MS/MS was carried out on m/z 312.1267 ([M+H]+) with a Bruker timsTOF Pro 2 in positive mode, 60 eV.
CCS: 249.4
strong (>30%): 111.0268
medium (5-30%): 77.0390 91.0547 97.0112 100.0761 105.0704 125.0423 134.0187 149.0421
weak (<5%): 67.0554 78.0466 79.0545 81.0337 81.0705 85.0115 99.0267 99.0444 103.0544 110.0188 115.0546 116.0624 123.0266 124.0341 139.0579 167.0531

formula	C15H21NO4S
fragments	134.0187 C8H6S+, 125.0423 C7H9S+, 111.0268 C6H7S+, 97.0112 C5H5S+, 77.0390 C6H5+
smiles	Cc1ccc(CCCC(=O)NC2(C(=O)O)CCOCC2)s1
